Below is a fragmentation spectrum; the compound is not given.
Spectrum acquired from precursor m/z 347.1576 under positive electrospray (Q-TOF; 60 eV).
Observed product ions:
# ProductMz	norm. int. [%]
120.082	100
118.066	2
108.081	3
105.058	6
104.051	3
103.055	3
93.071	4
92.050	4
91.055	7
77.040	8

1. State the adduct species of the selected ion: [M+H]+
2. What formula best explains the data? C19H20F2N2O2
3. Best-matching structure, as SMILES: Cc1cc(C)c(CNC(=O)C2Cc3ccccc3OC2C(F)F)cn1
